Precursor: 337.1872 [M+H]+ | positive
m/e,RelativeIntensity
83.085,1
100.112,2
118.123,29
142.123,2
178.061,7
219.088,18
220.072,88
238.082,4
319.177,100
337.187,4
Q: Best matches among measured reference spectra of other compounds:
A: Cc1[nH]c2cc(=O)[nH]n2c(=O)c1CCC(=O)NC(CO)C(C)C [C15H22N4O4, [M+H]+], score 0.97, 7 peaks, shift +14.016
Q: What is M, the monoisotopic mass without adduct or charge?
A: 336.1798
Q: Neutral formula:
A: C16H24N4O4
Q: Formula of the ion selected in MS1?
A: C16H25N4O4+
Q: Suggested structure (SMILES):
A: CCC(C)C(CO)NC(=O)CCc1c(C)[nH]c2cc(=O)[nH]n2c1=O
Q: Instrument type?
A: Orbitrap ID-X
Q: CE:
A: NCE 20
